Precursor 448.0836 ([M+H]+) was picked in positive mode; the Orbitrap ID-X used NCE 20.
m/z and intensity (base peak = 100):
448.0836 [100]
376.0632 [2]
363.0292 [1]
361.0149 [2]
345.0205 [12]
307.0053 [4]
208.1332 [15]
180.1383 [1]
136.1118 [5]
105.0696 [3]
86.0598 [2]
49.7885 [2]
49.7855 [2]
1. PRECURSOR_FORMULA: C18H22BrF3N3O2+
2. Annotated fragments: 345.0205 C14H13BrF3N2+, 307.0053 C11H11BrF3N2+, 208.1332 C12H18NO2+, 136.1118 C9H14N+
3. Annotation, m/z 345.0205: C14H13BrF3N2+
4. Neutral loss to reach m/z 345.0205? C4H9NO2
5. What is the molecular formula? C18H21BrF3N3O2
6. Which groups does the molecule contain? lactam; aniline nitrogen; pyridine; piperidine; morpholine; pyrrolidine; trifluoromethyl
7. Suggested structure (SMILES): CC1OC2(CC3CCC(C2)N3c2ncc(C(F)(F)F)cc2Br)CN(C)C1=O
